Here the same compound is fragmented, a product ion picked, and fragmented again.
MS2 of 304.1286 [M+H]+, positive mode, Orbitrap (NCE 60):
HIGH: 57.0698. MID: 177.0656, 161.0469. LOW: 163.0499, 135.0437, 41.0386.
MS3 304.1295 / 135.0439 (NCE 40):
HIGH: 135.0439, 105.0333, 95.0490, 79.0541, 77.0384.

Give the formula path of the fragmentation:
C15H18N3O4+, minus C7H11N3O2 gives C8H7O2+
Question: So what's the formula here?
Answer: C15H17N3O4
Question: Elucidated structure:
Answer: CC(C)(C)C(=O)Nc1nnc(-c2ccc3c(c2)OCCO3)o1
